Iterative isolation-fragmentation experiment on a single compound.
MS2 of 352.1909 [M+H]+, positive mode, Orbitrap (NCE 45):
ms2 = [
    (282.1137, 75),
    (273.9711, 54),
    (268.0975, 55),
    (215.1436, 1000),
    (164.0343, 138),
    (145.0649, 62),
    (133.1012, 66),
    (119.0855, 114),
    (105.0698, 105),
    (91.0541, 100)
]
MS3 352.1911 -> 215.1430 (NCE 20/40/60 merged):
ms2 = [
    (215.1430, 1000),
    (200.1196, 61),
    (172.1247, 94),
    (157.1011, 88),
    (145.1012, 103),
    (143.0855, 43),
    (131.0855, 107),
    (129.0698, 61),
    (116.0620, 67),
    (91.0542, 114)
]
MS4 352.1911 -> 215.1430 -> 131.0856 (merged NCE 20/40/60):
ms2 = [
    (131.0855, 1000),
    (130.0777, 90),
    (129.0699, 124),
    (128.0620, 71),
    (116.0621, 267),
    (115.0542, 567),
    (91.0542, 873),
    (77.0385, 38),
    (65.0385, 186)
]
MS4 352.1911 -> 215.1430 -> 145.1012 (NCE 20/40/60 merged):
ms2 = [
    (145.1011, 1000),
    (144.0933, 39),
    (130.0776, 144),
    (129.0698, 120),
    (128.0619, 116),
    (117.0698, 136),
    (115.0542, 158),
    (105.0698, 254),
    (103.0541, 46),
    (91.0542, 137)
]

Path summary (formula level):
C22H26NO3+ -(C7H7NO2)-> C15H19O+ -(C5H8O)-> C10H11+
C22H26NO3+ -(C7H7NO2)-> C15H19O+ -(C4H6O)-> C11H13+
1. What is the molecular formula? C22H25NO3
2. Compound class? Anilides
3. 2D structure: CC1(C)CCC(C)(C)c2cc(C(=O)Nc3ccc(C(=O)O)cc3)ccc21
